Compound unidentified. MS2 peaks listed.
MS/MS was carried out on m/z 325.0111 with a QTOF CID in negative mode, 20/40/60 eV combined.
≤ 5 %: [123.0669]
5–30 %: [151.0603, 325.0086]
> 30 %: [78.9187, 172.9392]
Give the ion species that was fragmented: [M-H]-
Formula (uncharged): C12H12BrFN4O
Compound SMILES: CCn1cnnc1CNC(=O)c1cc(Br)ccc1F
